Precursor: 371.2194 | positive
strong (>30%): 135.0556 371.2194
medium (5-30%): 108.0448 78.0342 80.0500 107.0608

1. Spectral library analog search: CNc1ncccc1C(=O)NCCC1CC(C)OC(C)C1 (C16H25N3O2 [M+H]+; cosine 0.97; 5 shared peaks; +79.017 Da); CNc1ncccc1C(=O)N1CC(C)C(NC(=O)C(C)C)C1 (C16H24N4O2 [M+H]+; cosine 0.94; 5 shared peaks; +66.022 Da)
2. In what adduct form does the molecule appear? [M+H]+
3. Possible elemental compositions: C19H26N6O2 (+1.1 ppm), C14H29F3N6S (-1.4 ppm), C14H32FN4O4P (-6.5 ppm), C21H35ClOS (+6.5 ppm); 52 CHNOPSFCl formulas within 10 ppm
4. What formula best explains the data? C19H26N6O2
5. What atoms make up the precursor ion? C19H27N6O2+
6. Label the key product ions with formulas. 135.0556 C7H7N2O+, 108.0448 C6H6NO+, 107.0608 C6H7N2+, 80.0500 C5H6N+, 78.0342 C5H4N+
7. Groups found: amide, pyridine, pyrrolidine
8. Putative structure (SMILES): CNc1ncccc1C(=O)N1CCC(C2CC2)C1c1n[nH]c(=O)n1C(C)C
9. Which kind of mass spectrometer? Bruker timsTOF Pro 2
10. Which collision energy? stepped 20/40/60 eV
11. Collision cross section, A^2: 191.0
